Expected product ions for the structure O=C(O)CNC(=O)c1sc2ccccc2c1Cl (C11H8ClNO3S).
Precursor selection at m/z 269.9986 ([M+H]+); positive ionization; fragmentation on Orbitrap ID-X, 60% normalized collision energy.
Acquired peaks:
	166.9713 , 100 C8H4ClS+
	194.9661 , 51 C9H4ClOS+
	122.9992 , 36
	132.0024 , 13 C8H4S+
	149.0052 , 6
	108.0024 , 2
